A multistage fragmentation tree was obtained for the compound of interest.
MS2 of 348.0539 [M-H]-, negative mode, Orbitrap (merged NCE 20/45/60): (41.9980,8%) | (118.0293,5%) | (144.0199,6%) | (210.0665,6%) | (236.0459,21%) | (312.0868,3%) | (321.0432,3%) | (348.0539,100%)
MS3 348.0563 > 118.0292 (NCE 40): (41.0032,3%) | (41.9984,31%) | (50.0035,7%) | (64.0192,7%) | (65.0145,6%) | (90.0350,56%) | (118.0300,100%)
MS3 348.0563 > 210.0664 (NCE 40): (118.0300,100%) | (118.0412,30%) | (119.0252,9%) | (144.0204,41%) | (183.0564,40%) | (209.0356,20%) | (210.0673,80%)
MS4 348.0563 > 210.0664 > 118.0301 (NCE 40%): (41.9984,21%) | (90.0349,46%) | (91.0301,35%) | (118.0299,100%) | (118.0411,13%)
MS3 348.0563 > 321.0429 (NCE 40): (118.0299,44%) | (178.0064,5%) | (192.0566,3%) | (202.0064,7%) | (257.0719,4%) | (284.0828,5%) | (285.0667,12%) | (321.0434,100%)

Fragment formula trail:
C19H11ClN3O2- -(C12H7ClN2O)-> C7H4NO-
C19H11ClN3O2- -(C7H3ClO)-> C12H8N3O- -(C5H4N2)-> C7H4NO-
C19H11ClN3O2- -(CHN)-> C18H10ClN2O2-
What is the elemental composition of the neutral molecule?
C19H12ClN3O2
Proposed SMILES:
O=C(Nc1cncc(-c2nc3ccccc3o2)c1)c1cccc(Cl)c1
